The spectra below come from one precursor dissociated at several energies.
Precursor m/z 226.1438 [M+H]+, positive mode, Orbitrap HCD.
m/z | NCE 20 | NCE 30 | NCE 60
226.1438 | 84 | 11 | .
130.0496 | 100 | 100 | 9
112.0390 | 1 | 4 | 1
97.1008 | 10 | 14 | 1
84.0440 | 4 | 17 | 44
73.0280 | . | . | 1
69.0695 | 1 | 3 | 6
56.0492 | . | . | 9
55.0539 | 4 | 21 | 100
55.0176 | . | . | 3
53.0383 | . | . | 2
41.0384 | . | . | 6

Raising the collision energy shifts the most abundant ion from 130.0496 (C5H8NO3+) to 55.0539 (C4H7+).
formula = C12H19NO3
smiles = O=C(O)C1CC(=O)N(C2CCCCCC2)C1
